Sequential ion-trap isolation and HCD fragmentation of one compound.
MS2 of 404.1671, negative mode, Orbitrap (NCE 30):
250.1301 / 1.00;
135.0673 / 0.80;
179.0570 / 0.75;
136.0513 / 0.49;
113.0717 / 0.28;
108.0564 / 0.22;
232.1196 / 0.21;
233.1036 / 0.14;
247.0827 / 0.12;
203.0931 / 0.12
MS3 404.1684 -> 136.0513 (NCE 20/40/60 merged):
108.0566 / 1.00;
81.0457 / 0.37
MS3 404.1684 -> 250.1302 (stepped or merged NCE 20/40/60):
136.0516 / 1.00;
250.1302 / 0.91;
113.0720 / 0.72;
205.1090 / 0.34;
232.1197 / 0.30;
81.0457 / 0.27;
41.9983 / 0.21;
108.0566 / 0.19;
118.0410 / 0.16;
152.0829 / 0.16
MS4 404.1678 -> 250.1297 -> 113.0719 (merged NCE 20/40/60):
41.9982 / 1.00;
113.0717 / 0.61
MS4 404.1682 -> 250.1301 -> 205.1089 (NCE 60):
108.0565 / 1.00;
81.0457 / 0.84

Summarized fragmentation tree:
C17H22N7O5- -(C11H16N4O4)-> C6H6N3O-
C17H22N7O5- -(C6H6N2O3)-> C11H16N5O2- -(C6H7N3O)-> C5H9N2O-
C17H22N7O5- -(C6H6N2O3)-> C11H16N5O2- -(CH3NO)-> C10H13N4O-
{"adduct": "[M-H]-", "formula": "C17H23N7O5", "class": "Organic acids and derivatives > Carboxylic acids and derivatives > Amino acids, peptides, and analogues", "smiles": "[nH]1cncc1CC(NC(=O)C1CC(=O)N(C)C(=O)N1)C(=O)N1CCCC1C(N)=O", "name": "Taltirelin"}
